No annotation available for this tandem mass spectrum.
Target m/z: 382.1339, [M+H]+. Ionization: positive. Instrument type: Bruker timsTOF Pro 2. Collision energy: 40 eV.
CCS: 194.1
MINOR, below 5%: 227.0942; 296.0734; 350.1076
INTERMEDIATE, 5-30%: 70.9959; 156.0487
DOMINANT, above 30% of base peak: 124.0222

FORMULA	C19H19N5O2S
SMILES	COC(C)c1nc(Cn2cnc3c(cnn3-c3ccccc3C)c2=O)cs1
